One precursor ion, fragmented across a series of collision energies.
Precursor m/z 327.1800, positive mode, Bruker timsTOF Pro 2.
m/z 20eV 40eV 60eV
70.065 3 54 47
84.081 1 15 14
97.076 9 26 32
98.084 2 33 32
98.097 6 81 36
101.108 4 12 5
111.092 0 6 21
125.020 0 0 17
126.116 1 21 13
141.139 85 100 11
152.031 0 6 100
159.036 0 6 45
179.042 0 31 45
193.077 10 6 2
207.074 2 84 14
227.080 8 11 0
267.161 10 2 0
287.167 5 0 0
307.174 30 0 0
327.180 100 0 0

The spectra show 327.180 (C16H22F3N4+) as the strongest signal at low energy, with 152.031 (C8H4F2N+) taking its place at high energy.
1. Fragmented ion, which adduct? [M+H]+
2. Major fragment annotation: 307.174 C16H21F2N4+; 267.161 C16H19N4+; 227.080 C11H10F3N2+; 207.074 C11H9F2N2+; 179.042 C9H5F2N2+; 152.031 C8H4F2N+; 141.139 C8H17N2+; 126.116 C7H14N2+
3. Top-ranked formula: C16H21F3N4
4. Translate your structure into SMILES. CC(CN1CCN(C)CC1)Nc1ccc(C(F)(F)F)c(C#N)c1
